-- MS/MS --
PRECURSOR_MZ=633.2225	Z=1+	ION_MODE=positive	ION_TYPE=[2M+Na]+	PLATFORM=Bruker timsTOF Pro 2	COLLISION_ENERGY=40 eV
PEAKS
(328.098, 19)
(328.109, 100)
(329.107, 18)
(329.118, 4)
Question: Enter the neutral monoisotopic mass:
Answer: 305.1176
Question: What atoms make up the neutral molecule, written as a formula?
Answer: C15H16FN3O3
